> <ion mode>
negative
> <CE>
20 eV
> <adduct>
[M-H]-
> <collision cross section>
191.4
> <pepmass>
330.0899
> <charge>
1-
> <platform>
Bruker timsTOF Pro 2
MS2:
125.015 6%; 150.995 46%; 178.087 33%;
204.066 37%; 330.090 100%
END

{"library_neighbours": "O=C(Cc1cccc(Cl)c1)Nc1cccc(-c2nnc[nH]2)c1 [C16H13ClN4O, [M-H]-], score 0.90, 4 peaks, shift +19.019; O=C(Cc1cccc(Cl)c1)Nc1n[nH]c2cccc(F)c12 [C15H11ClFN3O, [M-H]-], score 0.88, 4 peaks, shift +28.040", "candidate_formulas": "C18H18ClNO3 (-1.0 ppm), C9H20ClFN5O3P (-1.4 ppm), C10H16F3N3O6 (-5.9 ppm), C8H19ClFN7O2S (-6.6 ppm); 69 CHNOPSFCl formulas within 10 ppm", "formula": "C18H18ClNO3", "groups": "carboxylic acid, amide, benzene ring, aryl chloride", "smiles": "CC(Cc1ccc(NC(=O)Cc2ccc(Cl)cc2)cc1)C(=O)O"}
